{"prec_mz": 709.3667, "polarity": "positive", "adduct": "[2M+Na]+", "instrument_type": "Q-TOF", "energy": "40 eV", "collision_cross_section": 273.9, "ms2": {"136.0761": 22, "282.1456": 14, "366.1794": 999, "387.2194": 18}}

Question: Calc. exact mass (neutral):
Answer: 343.1896
Question: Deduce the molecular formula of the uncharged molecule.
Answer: C19H25N3O3
Question: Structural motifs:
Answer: amide, methoxy, benzene ring
Question: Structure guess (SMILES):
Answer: COc1ccccc1C(NC(=O)CC1CCCCC1)c1noc(C)n1
